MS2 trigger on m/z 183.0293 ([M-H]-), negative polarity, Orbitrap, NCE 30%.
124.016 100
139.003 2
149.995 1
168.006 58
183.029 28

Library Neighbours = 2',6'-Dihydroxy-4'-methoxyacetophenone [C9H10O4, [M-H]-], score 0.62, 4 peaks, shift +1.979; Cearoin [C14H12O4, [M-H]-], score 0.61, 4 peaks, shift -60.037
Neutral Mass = 184.0372
Candidate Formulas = C6H10F2O2S (-2.1 ppm), C8H8O5 (-3.2 ppm), C9H9FOS (+4.1 ppm)
Formula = C8H8O5
Class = Benzene and substituted derivatives
Groups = carboxylic acid, phenol, methoxy, benzene ring
Smiles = COc1ccc(C(=O)O)c(O)c1O
Name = 2,3-Dihydroxy-4-methoxybenzoic acid
